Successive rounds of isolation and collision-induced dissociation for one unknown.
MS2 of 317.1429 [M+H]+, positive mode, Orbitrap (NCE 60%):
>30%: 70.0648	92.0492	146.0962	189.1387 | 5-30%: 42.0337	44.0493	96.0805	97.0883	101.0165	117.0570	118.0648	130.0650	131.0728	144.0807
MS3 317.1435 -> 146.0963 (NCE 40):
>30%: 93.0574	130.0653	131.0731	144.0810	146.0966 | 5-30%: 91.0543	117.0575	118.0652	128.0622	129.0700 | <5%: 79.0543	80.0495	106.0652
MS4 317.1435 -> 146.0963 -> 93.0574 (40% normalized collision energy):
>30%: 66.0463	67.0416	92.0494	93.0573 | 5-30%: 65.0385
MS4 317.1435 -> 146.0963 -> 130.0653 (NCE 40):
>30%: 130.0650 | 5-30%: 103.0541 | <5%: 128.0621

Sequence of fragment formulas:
C16H21N4OS+ -(C6H9N3OS)-> C10H12N+ -(C4H5)-> C6H7N+
C16H21N4OS+ -(C6H9N3OS)-> C10H12N+ -(CH4)-> C9H8N+
Question: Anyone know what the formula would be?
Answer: C16H20N4OS
Question: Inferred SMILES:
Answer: O=C(CN1CCC(Cc2cccnc2)CC1)Nc1nccs1
